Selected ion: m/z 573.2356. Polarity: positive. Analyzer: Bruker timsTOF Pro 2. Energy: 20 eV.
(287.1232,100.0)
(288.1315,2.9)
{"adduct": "[2M+H]+", "neutral_mass": "286.1151", "formula": "C13H19FN2O2S"}
